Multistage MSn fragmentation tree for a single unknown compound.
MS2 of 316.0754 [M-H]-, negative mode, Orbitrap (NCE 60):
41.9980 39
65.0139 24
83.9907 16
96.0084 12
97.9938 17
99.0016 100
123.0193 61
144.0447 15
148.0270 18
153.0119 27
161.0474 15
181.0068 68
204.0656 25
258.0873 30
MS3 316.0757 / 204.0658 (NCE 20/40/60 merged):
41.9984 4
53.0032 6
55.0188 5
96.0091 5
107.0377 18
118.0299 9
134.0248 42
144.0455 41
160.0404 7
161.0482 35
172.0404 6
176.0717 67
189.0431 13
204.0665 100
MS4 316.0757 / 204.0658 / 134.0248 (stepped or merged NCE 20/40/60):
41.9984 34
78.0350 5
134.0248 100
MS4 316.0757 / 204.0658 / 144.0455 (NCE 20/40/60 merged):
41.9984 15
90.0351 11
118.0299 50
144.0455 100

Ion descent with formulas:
C15H14N3O3S-, minus C4H4N2S gives C11H10NO3-, minus C4H6O gives C7H4NO2-
C15H14N3O3S-, minus C4H4N2S gives C11H10NO3-, minus C2H4O2 gives C9H6NO-
Question: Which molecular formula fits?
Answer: C15H15N3O3S
Question: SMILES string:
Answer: COc1ccccc1N1CC(C(=O)Nc2nccs2)CC1=O
